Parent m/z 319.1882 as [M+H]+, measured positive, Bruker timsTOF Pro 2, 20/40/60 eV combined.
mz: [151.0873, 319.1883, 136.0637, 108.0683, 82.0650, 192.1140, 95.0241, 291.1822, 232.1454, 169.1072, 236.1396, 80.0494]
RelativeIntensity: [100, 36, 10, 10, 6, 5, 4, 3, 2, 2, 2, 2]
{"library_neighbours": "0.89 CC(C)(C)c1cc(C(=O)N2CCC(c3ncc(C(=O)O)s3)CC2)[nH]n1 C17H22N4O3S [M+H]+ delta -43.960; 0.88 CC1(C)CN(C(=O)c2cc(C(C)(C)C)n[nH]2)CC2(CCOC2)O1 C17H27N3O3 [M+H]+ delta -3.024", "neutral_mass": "318.1804", "formula": "C15H22N6O2", "groups": "amide; alcohol; pyrrolidine; pyrazole", "smiles": "CC(C)(C)c1cc(C(=O)N2CCC(O)(Cn3ccnn3)C2)[nH]n1"}
